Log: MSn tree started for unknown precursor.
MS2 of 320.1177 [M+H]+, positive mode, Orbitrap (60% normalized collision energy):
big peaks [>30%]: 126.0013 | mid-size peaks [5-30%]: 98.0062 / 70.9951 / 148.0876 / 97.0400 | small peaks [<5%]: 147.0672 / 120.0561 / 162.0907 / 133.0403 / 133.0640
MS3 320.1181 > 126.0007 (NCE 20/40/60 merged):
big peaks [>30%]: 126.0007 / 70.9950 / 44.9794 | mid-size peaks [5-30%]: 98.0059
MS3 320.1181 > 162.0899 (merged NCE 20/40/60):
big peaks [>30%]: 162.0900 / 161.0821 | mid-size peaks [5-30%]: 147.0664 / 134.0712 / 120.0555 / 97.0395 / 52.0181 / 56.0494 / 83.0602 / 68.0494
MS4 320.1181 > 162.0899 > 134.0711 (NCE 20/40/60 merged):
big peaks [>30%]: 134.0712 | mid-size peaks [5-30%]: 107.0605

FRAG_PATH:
C14H18N5O2S+ -(C9H14N4O)-> C5H4NOS+
C14H18N5O2S+ -(C6H8NO2S)-> C8H10N4+ -(CH2N)-> C7H8N3+
1. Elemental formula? C14H17N5O2S
2. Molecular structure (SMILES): C1CN(C(=O)c2scnc2COC)CCN1c1cnccn1
